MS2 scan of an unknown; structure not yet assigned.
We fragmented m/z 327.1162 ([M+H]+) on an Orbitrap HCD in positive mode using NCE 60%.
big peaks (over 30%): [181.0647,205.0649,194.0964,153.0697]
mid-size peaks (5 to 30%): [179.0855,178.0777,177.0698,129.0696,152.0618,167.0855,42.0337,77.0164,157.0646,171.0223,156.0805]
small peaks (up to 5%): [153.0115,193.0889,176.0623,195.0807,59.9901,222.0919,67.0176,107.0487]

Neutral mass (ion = [M+H]+): 327.1162 - 1.0073 = 326.1089 Da.
Of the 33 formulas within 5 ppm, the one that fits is C18H18N2O2S (+0.1 ppm, RDBE 11).
Diagnostic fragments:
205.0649 C15H9O+, loss of C3H10N2OS
194.0964 C14H12N+, loss of C4H7NO2S
179.0855 C14H11+, loss of C4H8N2O2S
178.0777 C14H10+, loss of C4H9N2O2S
177.0698 C14H9+, loss of C4H10N2O2S
171.0223 C6H7N2O2S+, loss of C12H12
156.0805 C11H10N+, loss of C7H9NO2S
129.0696 C10H9+, loss of C8H10N2O2S
77.0164 CH5N2S+, loss of C17H14O2
Annotation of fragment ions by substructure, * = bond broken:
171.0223 *OC(=O)C1=C(C)NC(=S)NC1*
156.0805 *NC(*)c1ccc2ccccc2c1
129.0696 *c1ccc2ccccc2c1
77.0164 *NC(=S)N*
Which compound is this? ethyl 6-methyl-4-(2-naphthyl)-2-thioxo-1,2,3,4-tetrahydro-5-pyrimidinecarboxylate, C18H18N2O2S, SMILES CCOC(=O)C1=C(C)NC(=S)NC1c1ccc2ccccc2c1.
